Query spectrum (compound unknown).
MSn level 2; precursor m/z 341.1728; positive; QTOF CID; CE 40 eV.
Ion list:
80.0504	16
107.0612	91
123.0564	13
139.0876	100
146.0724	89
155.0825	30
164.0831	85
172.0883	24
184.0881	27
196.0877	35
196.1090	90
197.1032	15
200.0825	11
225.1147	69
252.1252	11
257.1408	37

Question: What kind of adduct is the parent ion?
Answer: [M+H]+
Question: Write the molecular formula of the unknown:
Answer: C17H20N6O2
Question: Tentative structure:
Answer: COC1CC(c2nc(-c3cccnc3)c[nH]2)N(Cc2nonc2C)C1
